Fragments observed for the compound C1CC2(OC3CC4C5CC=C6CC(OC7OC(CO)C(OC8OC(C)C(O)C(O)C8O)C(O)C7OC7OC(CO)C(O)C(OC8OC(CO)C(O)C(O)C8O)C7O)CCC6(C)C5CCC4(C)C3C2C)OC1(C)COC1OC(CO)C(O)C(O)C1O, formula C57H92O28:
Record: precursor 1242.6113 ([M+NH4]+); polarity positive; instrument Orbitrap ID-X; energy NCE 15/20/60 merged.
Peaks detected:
431.316 100
593.368 25 C33H53O9+
309.118 24 C12H21O9+
413.307 18
129.054 10 C6H9O3+
157.101 10
85.028 9 C4H5O2+
253.194 9
